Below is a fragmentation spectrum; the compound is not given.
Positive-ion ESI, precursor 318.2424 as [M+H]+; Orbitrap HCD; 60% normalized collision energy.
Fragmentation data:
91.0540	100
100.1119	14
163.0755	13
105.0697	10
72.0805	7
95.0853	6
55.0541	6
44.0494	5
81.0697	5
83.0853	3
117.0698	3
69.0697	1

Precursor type [M+H]+; M(neutral) = 318.2424 - 1.0073 = 317.2351 Da.
Mass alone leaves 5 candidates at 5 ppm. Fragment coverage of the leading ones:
C20H31NO2 -1.1 ppm, 100%
C15H32ClN5 +1.6 ppm, 27%
C13H31N7S -3.3 ppm, 35%
C13H28FN7O +3.7 ppm, 27%
C17H32FNO3 -4.7 ppm, 27%
Scoring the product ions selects C20H31NO2 (mass error -1.1 ppm, RDBE 6).
Peak-by-peak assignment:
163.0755 C10H11O2+, loss of C10H21N
105.0697 C8H9+, loss of C12H23NO2
100.1119 C6H14N+, loss of C14H18O2
91.0540 C7H7+, loss of C13H25NO2; benzyl/tropylium
72.0805 C4H10N+, loss of C16H22O2
The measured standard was drofenine (C20H31NO2), SMILES CCN(CC)CCOC(=O)C(c1ccccc1)C1CCCCC1.
